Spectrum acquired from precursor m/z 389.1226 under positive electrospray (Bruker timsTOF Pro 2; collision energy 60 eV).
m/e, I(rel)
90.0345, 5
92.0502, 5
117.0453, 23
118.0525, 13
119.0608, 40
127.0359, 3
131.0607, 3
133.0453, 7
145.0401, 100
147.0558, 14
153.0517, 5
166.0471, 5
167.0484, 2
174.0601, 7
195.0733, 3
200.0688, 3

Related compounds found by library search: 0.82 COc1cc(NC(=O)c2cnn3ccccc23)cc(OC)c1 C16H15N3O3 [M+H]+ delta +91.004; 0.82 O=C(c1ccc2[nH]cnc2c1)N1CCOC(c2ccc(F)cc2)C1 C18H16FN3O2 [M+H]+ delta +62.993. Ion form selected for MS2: [M+H]+. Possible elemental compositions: C19H15F3N4O2 (+1.6 ppm), C15H29ClO5S2 (+2.1 ppm), C15H22FN4O3PS (+4.9 ppm), C14H13F5N8 (-7.8 ppm); 160 CHNOPSFCl formulas within 10 ppm. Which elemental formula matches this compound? C19H15F3N4O2. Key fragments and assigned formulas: 200.0688 C10H9F3N+; 147.0558 C8H7N2O+; 145.0401 C8H5N2O+; 119.0608 C7H7N2+; 118.0525 C7H6N2+. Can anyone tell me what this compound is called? 4-{1H-pyrrolo[2,3-b]pyridine-3-carbonyl}-3-[4-(trifluoromethyl)phenyl]piperazin-2-one. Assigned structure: O=C1NCCN(C(=O)c2c[nH]c3ncccc23)C1c1ccc(C(F)(F)F)cc1.
